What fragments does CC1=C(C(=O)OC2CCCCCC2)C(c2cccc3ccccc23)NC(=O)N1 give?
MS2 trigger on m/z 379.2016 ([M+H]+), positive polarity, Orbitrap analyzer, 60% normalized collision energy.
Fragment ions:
> 205.064   999 C15H9O+
> 179.085   186 C14H11+
> 177.070   147 C14H9+
> 178.077   145 C14H10+
> 100.112   138
> 55.054   105 C4H7+
> 155.045   103 C6H7N2O3+
> 72.080   98
> 137.034   79 C6H5N2O2+
> 181.064   63
> 223.075   58 C15H11O2+
> 44.049   48
> 222.091   47 C15H12NO+
> 153.069   39
> 194.096   39 C14H12N+
